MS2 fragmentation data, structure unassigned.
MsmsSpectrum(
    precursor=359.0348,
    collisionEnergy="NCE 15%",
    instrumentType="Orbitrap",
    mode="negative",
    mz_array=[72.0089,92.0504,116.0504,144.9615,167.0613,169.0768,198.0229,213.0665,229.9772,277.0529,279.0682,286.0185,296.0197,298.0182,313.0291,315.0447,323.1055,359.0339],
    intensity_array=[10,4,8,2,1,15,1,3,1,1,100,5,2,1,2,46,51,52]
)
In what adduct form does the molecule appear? [M-H]-
Formula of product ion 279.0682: C17H12ClN2-
Neutral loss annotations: CO2 (carbon dioxide) to 315.0447
Elemental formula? C18H14Cl2N2O2
Total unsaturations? 12
Give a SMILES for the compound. O=C(O)C1Cc2c([nH]c3ccccc23)C(c2ccc(Cl)cc2Cl)N1
Name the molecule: GNF-Pf-4188
